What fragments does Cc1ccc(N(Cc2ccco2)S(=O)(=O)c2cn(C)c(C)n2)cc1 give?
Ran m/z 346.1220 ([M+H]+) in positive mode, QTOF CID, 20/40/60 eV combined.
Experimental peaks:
81.0348 ... 100 C5H5O+; 158.0973 ... 5 C11H12N+; 186.0924 ... 7 C12H12NO+; 187.0998 ... 10 C12H13NO+; 201.1271 ... 3; 278.0967 ... 2 C13H16N3O2S+;
290.0966 ... 3 C14H16N3O2S+; 346.1234 ... 12 C17H20N3O3S+
